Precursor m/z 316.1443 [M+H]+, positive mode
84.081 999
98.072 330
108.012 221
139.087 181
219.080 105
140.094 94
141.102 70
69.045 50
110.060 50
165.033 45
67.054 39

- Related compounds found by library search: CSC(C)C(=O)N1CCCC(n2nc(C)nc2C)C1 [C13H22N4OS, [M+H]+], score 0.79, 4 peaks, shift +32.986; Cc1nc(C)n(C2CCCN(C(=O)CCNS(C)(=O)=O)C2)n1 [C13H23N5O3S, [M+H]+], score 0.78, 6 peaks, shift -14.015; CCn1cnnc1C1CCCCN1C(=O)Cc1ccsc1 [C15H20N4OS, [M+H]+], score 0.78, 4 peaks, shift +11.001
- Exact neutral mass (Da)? 315.1365
- What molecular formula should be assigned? C12H21N5O3S
- Ion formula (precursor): C12H22N5O3S+
- Which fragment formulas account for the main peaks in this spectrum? 108.012 C2H6NO2S+, 98.072 C4H8N3+, 84.081 C5H10N+
- Structure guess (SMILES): Cc1nc(C)n(C2CCCN(C(=O)CNS(C)(=O)=O)C2)n1
- Putative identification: N-{2-[3-(3,5-dimethyl-1H-1,2,4-triazol-1-yl)piperidin-1-yl]-2-oxoethyl}methanesulfonamide
- MS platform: Bruker timsTOF Pro 2
- CE: 40 eV
- CCS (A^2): 161.6
